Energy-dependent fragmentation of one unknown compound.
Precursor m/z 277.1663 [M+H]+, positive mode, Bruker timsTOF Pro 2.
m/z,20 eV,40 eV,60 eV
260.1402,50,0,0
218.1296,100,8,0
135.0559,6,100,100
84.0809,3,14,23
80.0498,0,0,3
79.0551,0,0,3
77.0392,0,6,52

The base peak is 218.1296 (C12H16N3O+) when the collision energy is low and 135.0559 (C7H7N2O+) when it is high.
{"fragments": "260.1402 C14H18N3O2+, 218.1296 C12H16N3O+, 135.0559 C7H7N2O+, 84.0809 C5H10N+, 77.0392 C6H5+", "formula": "C14H20N4O2", "smiles": "NC(=O)CC1CCCCN1C(=O)c1cc(C2CC2)[nH]n1"}
